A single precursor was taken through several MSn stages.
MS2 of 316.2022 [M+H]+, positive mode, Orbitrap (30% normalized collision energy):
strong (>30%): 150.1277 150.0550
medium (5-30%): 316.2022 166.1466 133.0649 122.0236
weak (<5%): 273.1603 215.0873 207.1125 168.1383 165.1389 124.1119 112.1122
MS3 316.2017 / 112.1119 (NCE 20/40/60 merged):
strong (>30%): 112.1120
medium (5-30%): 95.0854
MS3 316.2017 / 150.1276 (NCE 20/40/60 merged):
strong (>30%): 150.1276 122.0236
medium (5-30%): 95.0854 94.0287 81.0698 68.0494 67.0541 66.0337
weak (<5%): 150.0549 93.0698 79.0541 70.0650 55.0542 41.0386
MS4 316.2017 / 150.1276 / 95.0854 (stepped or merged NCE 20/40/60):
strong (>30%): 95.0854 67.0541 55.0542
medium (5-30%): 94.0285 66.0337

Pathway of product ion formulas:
C18H26N3O2+, minus C11H12N2O2 gives C7H14N+
C18H26N3O2+, minus C8H10N2O2 gives C10H16N+, minus C3H5N gives C7H11+
FORMULA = C18H25N3O2
SMILES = CCOc1ccc(C(=O)N2CC(N3CC4CCCC4C3)C2)cn1
